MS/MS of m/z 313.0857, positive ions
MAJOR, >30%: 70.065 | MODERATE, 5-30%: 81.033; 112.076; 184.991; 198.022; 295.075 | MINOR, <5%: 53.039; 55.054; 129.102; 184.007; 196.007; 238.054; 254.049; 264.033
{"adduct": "[M+H]+", "formula": "C13H16N2O5S", "fragments": "295.075 C13H15N2O4S+; 81.033 C5H5O+; 70.065 C4H8N+", "diagnostic_ions": "70.065 = pyrrolinium (proline/pyrrolidine immonium)", "smiles": "CNC(=O)C1CCCN1S(=O)(=O)c1ccccc1C(=O)O", "instrument": "Orbitrap ID-X", "collision_energy": "20% (normalized)"}
